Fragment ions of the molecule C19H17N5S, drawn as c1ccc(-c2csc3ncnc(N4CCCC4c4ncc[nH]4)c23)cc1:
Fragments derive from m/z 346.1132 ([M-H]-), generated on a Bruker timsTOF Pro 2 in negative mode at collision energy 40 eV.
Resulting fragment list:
107.061:51
119.062:10
199.031:4
226.044:100
